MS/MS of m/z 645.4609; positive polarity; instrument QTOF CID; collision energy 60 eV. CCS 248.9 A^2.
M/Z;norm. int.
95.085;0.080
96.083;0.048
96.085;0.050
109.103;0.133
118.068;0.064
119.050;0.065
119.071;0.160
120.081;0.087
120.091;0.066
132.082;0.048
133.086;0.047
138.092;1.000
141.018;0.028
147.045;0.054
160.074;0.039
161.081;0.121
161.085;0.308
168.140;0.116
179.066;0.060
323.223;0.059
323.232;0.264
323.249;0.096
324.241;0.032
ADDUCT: [2M+H]+
FORMULA: C18H30N2O3
FRAGMENTS: 168.140 C10H18NO+, 138.092 C8H12NO+, 120.081 C8H10N+, 119.050 C8H7O+, 118.068 C8H8N+, 109.103 C8H13+, 96.083 C6H10N+, 95.085 C7H11+
SMILES: Cc1noc(C)c1C(C)(C)NC(=O)C(O)C1CCCCCCC1
